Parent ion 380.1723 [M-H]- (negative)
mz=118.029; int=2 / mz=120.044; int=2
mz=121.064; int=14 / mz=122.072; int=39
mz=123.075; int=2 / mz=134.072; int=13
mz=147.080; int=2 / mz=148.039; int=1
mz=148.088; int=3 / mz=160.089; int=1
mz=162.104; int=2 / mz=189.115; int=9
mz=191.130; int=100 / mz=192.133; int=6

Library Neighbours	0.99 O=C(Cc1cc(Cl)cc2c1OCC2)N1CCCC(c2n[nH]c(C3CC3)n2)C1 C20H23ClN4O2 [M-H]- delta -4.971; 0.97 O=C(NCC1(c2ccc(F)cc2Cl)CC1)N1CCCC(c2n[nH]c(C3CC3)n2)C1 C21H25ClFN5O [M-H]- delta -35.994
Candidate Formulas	C18H25F2N5S (-0.8 ppm), C20H23N5O3 (-1.3 ppm), C19H31Cl2F2N (-1.5 ppm), C14H28ClN5O5 (+4.4 ppm), C12H24FN7O6 (+6.2 ppm); 60 CHNOPSFCl formulas within 10 ppm
Formula	C20H23N5O3
Smiles	O=C(CN1C(=O)COc2ccccc21)N1CCCC(c2n[nH]c(C3CC3)n2)C1
Instrument	Bruker timsTOF Pro 2
Collision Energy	60 eV
Ccs	190.5
